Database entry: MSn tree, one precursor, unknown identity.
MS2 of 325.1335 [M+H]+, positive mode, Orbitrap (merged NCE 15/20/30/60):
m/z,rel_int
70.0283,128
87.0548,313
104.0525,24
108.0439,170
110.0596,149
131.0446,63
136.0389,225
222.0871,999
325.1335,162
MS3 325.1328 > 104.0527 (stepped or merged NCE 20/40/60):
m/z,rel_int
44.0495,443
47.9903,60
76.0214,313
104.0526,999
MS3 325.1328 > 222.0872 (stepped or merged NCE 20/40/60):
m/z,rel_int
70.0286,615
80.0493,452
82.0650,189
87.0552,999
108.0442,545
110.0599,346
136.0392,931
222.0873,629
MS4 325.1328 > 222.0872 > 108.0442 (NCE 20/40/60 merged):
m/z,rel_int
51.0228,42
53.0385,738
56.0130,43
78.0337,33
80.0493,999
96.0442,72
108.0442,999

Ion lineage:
C14H21N4O3S+ -(C10H11N3O3)-> C4H10NS+
C14H21N4O3S+ -(C4H9NS)-> C10H12N3O3+ -(C4H6N2O2)-> C6H6NO+
formula	C14H20N4O3S
smiles	O=C1NCCN1C(=O)NCC(c1ccco1)N1CCSCC1
